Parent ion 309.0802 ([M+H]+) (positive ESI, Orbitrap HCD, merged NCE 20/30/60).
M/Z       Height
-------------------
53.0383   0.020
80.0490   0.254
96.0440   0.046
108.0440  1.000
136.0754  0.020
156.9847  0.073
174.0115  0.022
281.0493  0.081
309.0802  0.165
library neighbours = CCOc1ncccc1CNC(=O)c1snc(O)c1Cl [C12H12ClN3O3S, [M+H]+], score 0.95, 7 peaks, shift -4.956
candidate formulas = C15H14ClFN2O2 (+0.5 ppm), C9H15F3O8 (+3.3 ppm), C9H9FN10S (+4.2 ppm); 33 CHNOPSFCl formulas within 5 ppm
formula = C15H14ClFN2O2
fragments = 281.0493 C13H11ClFN2O2+; 108.0440 C6H6NO+; 80.0490 C5H6N+
groups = amide, benzene ring, pyridine, aryl fluoride, aryl chloride
name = 2-CHLORO-N-[(2-ETHOXYPYRIDIN-3-YL)METHYL]-5-FLUOROBENZAMIDE
smiles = C(C)Oc1ncccc1CNC(=O)c1cc(F)ccc1Cl
